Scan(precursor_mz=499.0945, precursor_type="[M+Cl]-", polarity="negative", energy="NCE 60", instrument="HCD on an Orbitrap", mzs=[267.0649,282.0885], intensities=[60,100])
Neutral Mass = 464.1251
Precursor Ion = C24H21Cl2N4O4-
Fragments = 282.0885 C15H12N3O3-
Formula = C24H21ClN4O4
Rdbe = 16
Groups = amide; methoxy; benzene ring; pyridine; pyrimidine; aryl chloride
Smiles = COc1ccc(Cn2c(=O)c3ncccc3n(CC(=O)NCc3ccccc3Cl)c2=O)cc1
